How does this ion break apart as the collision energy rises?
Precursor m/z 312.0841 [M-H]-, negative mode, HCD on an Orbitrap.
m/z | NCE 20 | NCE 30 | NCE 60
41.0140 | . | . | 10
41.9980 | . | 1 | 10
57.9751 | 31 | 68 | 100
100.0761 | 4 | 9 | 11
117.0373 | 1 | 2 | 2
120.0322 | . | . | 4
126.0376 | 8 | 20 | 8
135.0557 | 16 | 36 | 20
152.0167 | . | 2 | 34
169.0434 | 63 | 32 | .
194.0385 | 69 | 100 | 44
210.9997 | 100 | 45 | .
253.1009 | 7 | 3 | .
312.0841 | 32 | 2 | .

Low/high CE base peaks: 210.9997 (C8H7N2OS2-) / 57.9751 (CNS-).
- Can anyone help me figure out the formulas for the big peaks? 210.9997 C8H7N2OS2-; 169.0434 C7H9N2OS-; 152.0167 C7H6NOS-; 126.0376 C6H8NS-; 100.0761 C5H10NO-; 57.9751 CNS-
- What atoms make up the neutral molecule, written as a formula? C13H19N3O2S2
- Molecular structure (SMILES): Cc1sc(NC(=S)NC(=O)CC(C)C)c(C(N)=O)c1C
- State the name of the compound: 4,5-dimethyl-2-{[(3-methylbutanoyl)carbamothioyl]amino}thiophene-3-carboxamide
